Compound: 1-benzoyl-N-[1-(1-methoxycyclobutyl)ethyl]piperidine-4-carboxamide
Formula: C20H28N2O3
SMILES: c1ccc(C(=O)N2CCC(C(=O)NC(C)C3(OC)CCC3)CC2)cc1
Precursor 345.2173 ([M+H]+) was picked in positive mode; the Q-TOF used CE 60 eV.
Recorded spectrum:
strong (>30%): 77.039 [C6H5+] 105.034 [C7H5O+]
medium (5-30%): 98.097 [C6H12N+]
weak (<5%): 70.065 [C4H8N+] 79.054 [C6H7+] 81.070 [C6H9+]
